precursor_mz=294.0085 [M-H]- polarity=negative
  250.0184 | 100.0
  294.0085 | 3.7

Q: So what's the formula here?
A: C14H11Cl2NO2
Q: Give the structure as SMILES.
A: O=C(O)Cc1ccccc1Nc1c(Cl)cccc1Cl
Q: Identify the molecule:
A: diclofenac
Q: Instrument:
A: Orbitrap ID-X
Q: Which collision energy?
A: NCE 15
